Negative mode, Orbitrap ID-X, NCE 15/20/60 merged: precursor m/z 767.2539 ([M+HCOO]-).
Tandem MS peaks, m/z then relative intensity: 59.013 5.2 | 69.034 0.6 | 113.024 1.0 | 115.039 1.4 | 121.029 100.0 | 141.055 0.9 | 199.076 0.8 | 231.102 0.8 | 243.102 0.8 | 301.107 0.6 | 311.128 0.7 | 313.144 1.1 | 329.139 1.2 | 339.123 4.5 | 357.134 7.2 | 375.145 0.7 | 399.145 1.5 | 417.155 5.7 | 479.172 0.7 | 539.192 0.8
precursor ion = C39H43O16-
fragments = 121.029 C7H5O2-, 59.013 C2H3O2-
diagnostic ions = 59.013 = acetate or sugar cross-ring ion
formula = C38H42O14
class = Organic acids and derivatives / Carboxylic acids and derivatives
np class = Terpenoids > Diterpenoids
smiles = C=C1C(OC(=O)c2ccccc2)C(O)C(=O)C(C)(C)C2OC2C(C)C(=O)C2(OC(C)=O)C(C1OC(=O)c1ccccc1)C(OC(C)=O)C(C)(O)C2O
name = Kansuinine B
